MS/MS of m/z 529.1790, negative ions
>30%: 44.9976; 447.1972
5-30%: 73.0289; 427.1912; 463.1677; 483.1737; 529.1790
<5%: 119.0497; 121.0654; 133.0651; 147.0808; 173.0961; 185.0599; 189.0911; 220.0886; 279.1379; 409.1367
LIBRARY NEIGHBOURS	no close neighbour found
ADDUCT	[M+HCOO]-
NEUTRAL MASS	484.1828
CANDIDATE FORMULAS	C15H30F5N6O2PS (-0.2 ppm), C13H34ClN6O9P (-1.1 ppm), C21H35ClFO7P (+3.1 ppm), C25H31ClF2O5 (-4.2 ppm); 162 CHNOPSFCl formulas within 5 ppm
FORMULA	C25H31ClF2O5
FRAGMENTS	483.1737 C25H30ClF2O5-, 463.1677 C25H29ClFO5-, 447.1972 C25H29F2O5-, 427.1912 C25H28FO5-, 44.9976 CHO2-
RDBE	9
NAME	Halobetasol propionate
SMILES	CCC(=O)OC1(C(=O)CCl)C(C)CC2C3CC(F)C4=CC(=O)C=CC4(C)C3(F)C(O)CC21C
INSTRUMENT	Orbitrap ID-X, MSn scans merged into one pseudo-MS2
COLLISION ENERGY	stepped or merged NCE 20/30/40/60
